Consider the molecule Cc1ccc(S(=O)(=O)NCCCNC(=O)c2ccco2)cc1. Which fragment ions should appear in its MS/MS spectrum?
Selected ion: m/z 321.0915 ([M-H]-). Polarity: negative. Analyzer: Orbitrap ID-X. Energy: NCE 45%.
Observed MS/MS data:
over 30% at m/z 41.9980,170.0272.
5 to 30% at m/z 67.0183,106.0655,155.0163,196.0428,253.0642.
up to 5% at m/z 63.9619,110.0241,321.0901.
